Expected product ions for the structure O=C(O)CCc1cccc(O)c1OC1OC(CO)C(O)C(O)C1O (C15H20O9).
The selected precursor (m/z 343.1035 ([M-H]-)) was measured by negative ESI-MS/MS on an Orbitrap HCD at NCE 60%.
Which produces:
<mz_values>122.0370 135.0449 136.0163 137.0604 163.0397 181.0501</mz_values>
<intensity_values>15 4 4 100 18 4</intensity_values>
<ion>"C7H6O2-" "C8H7O2-" "C7H4O3-" "C8H9O2-" "C9H7O3-" "C9H9O4-"</ion>
